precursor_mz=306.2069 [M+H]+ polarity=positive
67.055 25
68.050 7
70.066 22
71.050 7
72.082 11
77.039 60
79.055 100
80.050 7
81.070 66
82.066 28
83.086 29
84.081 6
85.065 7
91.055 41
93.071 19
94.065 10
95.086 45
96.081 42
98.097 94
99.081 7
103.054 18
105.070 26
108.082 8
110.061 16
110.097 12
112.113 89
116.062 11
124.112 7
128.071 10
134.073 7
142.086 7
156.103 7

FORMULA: C18H27NO3
DIAGNOSTIC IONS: 77.039 = phenyl
SMILES: Cc1ccc(C)c(OCCN2CCCC(CC(=O)O)CC2)c1
INSTRUMENT: Bruker timsTOF Pro 2
COLLISION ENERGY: 60 eV
CCS: 176.9
